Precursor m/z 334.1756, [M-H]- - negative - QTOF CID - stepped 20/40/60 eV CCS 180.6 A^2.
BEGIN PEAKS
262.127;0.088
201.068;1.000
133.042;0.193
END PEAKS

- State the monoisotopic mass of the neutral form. 335.1845
- Based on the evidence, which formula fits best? C17H25N3O4
- Can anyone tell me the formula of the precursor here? C17H24N3O4-
- SMILES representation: C(=O)(CC1(O)CCCN(C(=O)c2cccnc2OC(C)C)C1)NC
